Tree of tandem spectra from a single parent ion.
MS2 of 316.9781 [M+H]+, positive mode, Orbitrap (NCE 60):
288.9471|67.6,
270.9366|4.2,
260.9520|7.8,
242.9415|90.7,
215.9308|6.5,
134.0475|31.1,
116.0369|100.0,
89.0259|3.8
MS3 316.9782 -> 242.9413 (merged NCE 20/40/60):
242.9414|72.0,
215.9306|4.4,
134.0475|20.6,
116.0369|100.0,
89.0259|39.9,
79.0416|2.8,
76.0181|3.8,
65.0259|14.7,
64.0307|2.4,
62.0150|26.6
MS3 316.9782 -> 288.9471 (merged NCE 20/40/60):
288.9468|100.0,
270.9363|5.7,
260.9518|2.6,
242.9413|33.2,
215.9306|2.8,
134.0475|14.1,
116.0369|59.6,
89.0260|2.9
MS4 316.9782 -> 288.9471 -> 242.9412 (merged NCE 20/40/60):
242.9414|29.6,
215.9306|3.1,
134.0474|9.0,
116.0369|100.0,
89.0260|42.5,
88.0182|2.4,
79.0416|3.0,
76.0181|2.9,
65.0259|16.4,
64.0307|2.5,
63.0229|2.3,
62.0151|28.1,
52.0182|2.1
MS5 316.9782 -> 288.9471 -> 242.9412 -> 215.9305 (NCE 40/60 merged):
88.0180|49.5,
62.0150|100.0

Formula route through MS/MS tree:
C10H10IN2O2+ -(C3H6O2)-> C7H4IN2+
C10H10IN2O2+ -(C2H4)-> C8H6IN2O2+ -(CH2O2)-> C7H4IN2+ -(CHN)-> C6H3IN+
{"formula": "C10H9IN2O2", "smiles": "CCOC(=O)c1cccn2c(I)cnc12"}
